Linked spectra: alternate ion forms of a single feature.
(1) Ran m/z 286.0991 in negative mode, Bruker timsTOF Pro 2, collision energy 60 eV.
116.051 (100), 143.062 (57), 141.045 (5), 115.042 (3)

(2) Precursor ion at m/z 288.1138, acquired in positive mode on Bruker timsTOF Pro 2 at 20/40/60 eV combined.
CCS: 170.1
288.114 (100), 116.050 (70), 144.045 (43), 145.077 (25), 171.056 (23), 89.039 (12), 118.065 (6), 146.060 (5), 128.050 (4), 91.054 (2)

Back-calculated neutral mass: 287.1064 from 286.0991 as [M-H]-, 287.1065 from 288.1138 as [M+H]+.
Formula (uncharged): C18H13N3O
Key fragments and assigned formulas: from the [M-H]- precursor, 143.062 C9H7N2-; 141.045 C9H5N2-; 116.051 C8H6N-
Resolved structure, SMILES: O=C(Nc1cnc2ccccc2c1)c1cccc2[nH]ccc12
